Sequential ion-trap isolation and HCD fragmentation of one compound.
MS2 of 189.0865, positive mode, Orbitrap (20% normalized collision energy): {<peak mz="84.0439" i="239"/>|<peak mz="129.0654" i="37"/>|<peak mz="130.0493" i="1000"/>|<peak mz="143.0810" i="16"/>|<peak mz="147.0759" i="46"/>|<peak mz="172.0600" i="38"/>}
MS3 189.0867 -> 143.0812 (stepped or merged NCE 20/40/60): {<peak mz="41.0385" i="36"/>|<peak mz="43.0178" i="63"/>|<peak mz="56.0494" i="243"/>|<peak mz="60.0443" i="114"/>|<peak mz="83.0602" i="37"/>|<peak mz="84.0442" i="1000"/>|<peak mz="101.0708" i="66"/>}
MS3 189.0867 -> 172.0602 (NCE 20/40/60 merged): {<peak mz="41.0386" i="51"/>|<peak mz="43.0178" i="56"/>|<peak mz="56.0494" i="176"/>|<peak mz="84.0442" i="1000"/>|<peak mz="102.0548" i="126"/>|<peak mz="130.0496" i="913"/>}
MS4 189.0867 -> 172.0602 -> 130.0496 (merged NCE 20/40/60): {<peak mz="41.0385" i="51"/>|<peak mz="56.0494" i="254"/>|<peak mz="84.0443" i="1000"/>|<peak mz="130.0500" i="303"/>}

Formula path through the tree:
C7H13N2O4+ -(CH2O2)-> C6H11N2O2+
C7H13N2O4+ -(H3N)-> C7H10NO4+ -(C2H2O)-> C5H8NO3+
Which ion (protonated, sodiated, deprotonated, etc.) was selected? [M+H]+. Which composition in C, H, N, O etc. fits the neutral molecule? C7H12N2O4. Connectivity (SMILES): CC(=O)NC(CCC(N)=O)C(=O)O. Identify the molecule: N-Acetyl-L-glutamine.
